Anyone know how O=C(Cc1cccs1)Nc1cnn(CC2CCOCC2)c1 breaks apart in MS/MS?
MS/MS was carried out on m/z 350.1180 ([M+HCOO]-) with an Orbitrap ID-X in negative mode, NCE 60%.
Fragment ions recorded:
44.9976 | 999; 96.0032 | 63 C5H4S-; 97.0111 | 289 C5H5S-; 108.0197 | 67 C4H2N3O-
